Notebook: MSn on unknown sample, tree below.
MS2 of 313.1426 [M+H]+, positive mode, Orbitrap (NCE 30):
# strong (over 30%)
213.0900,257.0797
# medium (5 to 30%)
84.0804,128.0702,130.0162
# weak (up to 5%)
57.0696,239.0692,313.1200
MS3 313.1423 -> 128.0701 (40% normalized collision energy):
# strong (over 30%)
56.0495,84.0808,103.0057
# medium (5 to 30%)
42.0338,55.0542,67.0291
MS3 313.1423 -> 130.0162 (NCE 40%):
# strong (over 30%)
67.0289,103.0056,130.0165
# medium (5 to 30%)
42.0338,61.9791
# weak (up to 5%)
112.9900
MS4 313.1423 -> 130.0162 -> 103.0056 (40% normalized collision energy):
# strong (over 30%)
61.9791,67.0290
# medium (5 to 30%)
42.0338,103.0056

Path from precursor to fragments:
C14H22ClN4O2+ -(C8H12ClN3)-> C6H10NO2+
C14H22ClN4O2+ -(C10H17NO2)-> C4H5ClN3+ -(CHN)-> C3H4ClN2+
Q: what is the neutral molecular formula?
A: C14H21ClN4O2
Q: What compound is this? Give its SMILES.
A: CC(C)(C)OC(=O)N1CCC(Nc2cc(Cl)ncn2)CC1
